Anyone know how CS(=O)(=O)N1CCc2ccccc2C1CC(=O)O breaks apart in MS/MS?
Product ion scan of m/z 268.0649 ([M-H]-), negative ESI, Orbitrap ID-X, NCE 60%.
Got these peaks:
strong (>30%): 63.9619 78.9854
medium (5-30%): 117.0704 142.0656
weak (<5%): 59.0133 93.9963
